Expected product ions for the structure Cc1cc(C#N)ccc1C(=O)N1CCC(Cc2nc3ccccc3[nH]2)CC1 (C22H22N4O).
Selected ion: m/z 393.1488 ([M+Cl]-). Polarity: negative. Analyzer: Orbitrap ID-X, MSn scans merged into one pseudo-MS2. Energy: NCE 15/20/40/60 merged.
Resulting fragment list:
41.9983 (int. 0.27); 116.0504 (int. 0.06); 130.0536 (int. 0.16); 159.0563 (int. 0.15); 170.0848 (int. 0.05); 185.1083 (int. 0.18); 197.1083 (int. 0.32); 357.1719 (int. 1.00); 393.1496 (int. 0.05)
